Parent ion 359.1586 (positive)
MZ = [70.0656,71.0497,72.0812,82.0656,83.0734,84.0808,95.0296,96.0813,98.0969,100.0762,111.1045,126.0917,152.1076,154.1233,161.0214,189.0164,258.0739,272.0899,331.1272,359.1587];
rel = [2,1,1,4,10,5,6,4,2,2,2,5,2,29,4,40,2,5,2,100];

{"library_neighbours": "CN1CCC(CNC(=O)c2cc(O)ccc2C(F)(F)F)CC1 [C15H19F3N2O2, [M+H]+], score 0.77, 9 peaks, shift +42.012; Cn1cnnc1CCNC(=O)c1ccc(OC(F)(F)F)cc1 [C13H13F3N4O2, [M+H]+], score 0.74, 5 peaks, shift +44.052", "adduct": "[M+H]+", "neutral_mass": "358.1504", "formula": "C17H21F3N2O3", "fragments": "272.0899 C13H13F3NO2+, 189.0164 C8H4F3O2+, 154.1233 C9H16NO+, 84.0808 C5H10N+, 83.0734 C5H9N+", "smiles": "C(=O)(NC1CCN(C2CCOC2)CC1)c1ccc(OC(F)(F)F)cc1", "instrument": "Bruker timsTOF Pro 2", "collision_energy": "stepped 20/40/60 eV", "ccs": "183.3"}
